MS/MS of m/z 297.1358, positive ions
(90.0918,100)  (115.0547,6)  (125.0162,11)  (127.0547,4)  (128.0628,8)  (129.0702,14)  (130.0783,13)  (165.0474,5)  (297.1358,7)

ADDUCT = [M+H]+
FORMULA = C15H21ClN2O2
DIAGNOSTIC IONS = 125.0162 = chlorobenzyl
SMILES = CCC(CO)NC(=O)NC1CC(c2ccc(Cl)cc2)C1
INSTRUMENT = Bruker timsTOF Pro 2
COLLISION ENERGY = 20/40/60 eV combined
CCS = 177.4
